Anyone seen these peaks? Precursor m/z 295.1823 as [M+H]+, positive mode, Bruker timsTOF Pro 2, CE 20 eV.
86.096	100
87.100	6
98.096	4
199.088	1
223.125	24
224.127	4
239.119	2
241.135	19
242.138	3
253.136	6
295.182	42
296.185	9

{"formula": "C16H23FN2O2", "neutral_losses": "C3H6 (propene) to 253.136", "rdbe": "6", "smiles": "CC(C)N(C)CC(=O)Nc1ccc(F)cc1OCC1CC1"}
